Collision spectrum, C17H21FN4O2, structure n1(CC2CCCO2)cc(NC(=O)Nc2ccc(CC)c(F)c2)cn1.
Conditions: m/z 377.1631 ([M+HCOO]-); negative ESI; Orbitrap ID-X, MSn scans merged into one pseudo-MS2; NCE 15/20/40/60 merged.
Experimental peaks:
(44.998, 11)
(123.049, 10)
(138.072, 100)
(287.115, 2)
(331.158, 73)
